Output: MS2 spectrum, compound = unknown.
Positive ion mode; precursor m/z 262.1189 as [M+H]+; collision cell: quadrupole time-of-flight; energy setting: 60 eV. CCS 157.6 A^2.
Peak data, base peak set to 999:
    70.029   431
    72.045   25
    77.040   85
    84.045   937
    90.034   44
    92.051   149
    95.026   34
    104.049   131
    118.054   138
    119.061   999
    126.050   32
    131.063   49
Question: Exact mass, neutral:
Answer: 261.1113
Question: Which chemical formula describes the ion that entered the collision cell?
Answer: C13H16N3O3+
Question: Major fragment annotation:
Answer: 119.061 C7H7N2+, 84.045 C4H6NO+, 70.029 C3H4NO+
Question: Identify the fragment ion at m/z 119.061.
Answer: C7H7N2+
Question: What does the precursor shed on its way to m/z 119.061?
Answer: C6H9NO3
Question: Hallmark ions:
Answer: 77.040 = phenyl
Question: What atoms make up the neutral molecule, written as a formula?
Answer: C13H15N3O3
Question: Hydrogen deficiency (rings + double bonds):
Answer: 8
Question: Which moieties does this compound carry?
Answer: carboxylic acid, amide, benzene ring, imidazole
Question: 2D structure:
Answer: O=C(O)CCNC(=O)CCn1cnc2ccccc21
